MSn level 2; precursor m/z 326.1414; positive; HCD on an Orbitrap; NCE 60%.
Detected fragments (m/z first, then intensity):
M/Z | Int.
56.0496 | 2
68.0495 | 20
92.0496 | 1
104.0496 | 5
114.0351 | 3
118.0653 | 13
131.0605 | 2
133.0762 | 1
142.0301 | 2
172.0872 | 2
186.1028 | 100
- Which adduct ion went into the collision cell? [M+H]+
- Neutral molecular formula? C17H16FN5O
- Identify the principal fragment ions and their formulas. 186.1028 C11H12N3+
- Anyone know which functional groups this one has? amide, benzene ring, pyridine, aryl fluoride
- In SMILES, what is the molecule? C(=O)(NCCc1nnc(-c2ccccc2)n1C)c1ccc(F)cn1
